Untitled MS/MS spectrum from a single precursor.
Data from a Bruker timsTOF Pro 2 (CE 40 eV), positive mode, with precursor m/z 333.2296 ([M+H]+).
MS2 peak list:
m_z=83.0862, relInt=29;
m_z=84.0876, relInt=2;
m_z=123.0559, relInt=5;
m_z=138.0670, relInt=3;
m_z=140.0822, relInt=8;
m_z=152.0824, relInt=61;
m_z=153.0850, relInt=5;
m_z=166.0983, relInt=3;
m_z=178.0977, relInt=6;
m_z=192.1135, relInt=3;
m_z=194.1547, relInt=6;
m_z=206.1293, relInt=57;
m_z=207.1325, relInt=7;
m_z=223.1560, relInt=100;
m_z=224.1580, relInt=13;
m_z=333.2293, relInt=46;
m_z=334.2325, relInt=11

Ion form [M+H]+; neutral M computed as 333.2296 - 1.0073 = 332.2223.
10 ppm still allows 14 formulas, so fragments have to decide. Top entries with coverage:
C16H33N2O3P -1.7 ppm, 90%
C18H28N4O2 +3.3 ppm, 92%
C13H29ClN8 +5.9 ppm, 88%
Result: C18H28N4O2 (+3.3 ppm, RDBE 7). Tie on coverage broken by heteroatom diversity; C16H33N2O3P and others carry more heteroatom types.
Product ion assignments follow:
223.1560 C11H19N4O+, loss of C7H10O
206.1293 C11H16N3O+, loss of C7H13NO
152.0824 C7H10N3O+, loss of C11H19NO
140.0822 C6H10N3O+, loss of C12H19NO
83.0862 C6H11+, loss of C12H18N4O2
Identified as COc1nc(C)cc(N2CCC(NC(=O)C3CCCCC3)CC2)n1 (molecular formula C18H28N4O2).
